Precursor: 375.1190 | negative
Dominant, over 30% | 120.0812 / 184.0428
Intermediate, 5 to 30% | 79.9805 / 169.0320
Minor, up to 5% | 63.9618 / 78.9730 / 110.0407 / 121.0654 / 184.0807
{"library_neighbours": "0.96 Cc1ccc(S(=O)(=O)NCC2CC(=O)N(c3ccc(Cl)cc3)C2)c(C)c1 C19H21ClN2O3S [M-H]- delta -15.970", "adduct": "[M-H]-", "neutral_mass": "376.1257", "formula": "C19H21FN2O3S", "fragments": "169.0320 C8H9O2S-, 120.0812 C8H10N-, 79.9805 H2NO2S-", "smiles": "Cc1ccc(S(=O)(=O)NCC2CC(=O)N(c3ccc(F)cc3)C2)cc1C", "instrument": "Orbitrap ID-X", "collision_energy": "NCE 60%"}
